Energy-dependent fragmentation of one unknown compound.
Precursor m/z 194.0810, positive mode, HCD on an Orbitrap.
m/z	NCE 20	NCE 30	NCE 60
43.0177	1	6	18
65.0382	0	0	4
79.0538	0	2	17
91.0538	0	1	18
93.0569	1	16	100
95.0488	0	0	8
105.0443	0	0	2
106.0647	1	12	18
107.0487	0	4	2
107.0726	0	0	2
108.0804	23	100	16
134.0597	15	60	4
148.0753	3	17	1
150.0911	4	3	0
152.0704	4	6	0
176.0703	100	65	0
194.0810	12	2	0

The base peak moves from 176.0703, C10H10NO2+, at the lowest energy to 93.0569, C6H7N+, at the highest.
1. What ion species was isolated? [M+H]+
2. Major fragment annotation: 176.0703 C10H10NO2+, 148.0753 C9H10NO+, 134.0597 C8H8NO+, 108.0804 C7H10N+, 106.0647 C7H8N+, 93.0569 C6H7N+, 91.0538 C7H7+, 79.0538 C6H7+
3. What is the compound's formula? C10H11NO3
4. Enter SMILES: c1cc(NC(C)=O)c(C)c(C(=O)O)c1
5. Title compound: 3-ACETAMIDO-2-METHYLBENZOIC ACID
